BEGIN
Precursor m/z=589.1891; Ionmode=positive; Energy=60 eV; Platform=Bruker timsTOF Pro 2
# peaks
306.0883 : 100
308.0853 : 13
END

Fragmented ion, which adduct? [2M+Na]+
Monoisotopic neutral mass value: 283.0991
Write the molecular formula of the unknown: C12H17N3O3S
